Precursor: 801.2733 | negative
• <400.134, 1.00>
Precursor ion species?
[2M-H]-
From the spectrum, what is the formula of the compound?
C20H23N3O4S
Instrument:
Bruker timsTOF Pro 2
Collision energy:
60 eV
CCS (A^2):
277.9
